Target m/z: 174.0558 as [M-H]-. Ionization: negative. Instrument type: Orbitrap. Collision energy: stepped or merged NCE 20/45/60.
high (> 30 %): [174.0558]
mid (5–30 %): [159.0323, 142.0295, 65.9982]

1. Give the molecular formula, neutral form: C10H9NO2
2. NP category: Alkaloids > Tryptophan alkaloids
3. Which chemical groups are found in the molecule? ester; methoxy; benzene ring; indole
4. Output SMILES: COC(=O)c1c[nH]c2ccccc12
5. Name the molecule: Methyl indole-3-carboxylate
